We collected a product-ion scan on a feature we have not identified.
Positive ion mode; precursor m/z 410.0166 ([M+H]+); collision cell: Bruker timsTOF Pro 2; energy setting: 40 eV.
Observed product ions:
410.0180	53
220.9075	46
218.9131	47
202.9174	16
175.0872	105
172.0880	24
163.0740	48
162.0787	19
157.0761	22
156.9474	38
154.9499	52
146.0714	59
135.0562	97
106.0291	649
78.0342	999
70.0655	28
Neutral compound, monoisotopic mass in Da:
409.0096
Looking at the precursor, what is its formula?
C16H17BrN3O3S+
m/z 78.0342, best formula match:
C5H4N+
If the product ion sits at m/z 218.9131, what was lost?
C10H13N3O
Which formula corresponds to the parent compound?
C16H16BrN3O3S
Determine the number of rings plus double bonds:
10
Moieties:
amide; sulfonamide; benzene ring; pyridine; pyrrolidine; aryl bromide
Assigned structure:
O=C(c1ccccn1)N1CCC(NS(=O)(=O)c2ccc(Br)cc2)C1
